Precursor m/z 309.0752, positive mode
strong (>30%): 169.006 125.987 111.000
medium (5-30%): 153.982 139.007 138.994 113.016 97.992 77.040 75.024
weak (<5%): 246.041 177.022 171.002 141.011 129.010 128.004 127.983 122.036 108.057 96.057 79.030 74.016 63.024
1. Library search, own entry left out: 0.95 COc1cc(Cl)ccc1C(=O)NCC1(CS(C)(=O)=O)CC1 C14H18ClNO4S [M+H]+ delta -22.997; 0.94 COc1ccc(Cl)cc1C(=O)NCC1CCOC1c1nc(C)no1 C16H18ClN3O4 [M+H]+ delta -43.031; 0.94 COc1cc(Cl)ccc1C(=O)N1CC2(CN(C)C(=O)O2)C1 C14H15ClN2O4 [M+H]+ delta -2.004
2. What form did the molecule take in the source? [M+H]+
3. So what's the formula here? C13H13ClN4O3
4. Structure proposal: COc1cc(Cl)ccc1C(=O)Nc1ccn(CC(N)=O)n1
5. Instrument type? Bruker timsTOF Pro 2
6. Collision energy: 60 eV
7. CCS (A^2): 171.7
